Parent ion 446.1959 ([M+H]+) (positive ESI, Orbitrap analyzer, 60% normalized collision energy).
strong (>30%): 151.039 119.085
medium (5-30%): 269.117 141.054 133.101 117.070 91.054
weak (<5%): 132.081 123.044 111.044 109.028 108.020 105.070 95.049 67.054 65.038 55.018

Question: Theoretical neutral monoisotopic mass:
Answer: 445.1889
Question: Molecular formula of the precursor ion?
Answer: C27H28NO5+
Question: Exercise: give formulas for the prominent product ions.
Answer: 269.117 C17H17O3+, 151.039 C8H7O3+, 119.085 C9H11+
Question: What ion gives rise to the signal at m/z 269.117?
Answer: C17H17O3+
Question: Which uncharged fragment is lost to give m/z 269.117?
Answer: C10H11NO2
Question: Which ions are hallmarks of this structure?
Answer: 91.054 = benzyl/tropylium
Question: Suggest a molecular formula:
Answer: C27H27NO5
Question: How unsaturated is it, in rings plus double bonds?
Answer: 15
Question: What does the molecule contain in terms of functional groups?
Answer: carboxylic acid, amide, methoxy, benzene ring
Question: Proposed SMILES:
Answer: c1(OCCc2cccc(C)c2)cc(C(=O)NC2(C(=O)O)Cc3ccccc3C2)ccc1OC
